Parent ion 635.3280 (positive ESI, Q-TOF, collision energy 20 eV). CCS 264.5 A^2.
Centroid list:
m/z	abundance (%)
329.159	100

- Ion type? [2M+Na]+
- Chemical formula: C15H22N4O3
